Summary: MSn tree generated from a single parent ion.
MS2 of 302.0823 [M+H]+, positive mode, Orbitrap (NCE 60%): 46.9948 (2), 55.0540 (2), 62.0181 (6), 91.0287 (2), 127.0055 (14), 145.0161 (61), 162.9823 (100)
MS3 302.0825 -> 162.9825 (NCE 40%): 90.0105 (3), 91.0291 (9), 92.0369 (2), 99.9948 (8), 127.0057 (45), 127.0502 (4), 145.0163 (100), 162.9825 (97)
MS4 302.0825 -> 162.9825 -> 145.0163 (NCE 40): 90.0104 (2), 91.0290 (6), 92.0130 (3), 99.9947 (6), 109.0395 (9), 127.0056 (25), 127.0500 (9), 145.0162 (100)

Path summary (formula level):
C13H18Cl2N3O+ -(C8H13NO)-> C5H5Cl2N2+
1. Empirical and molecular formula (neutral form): C13H17Cl2N3O
2. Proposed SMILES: O=C(Nc1cc(Cl)nc(Cl)c1)NC1CCCCCC1
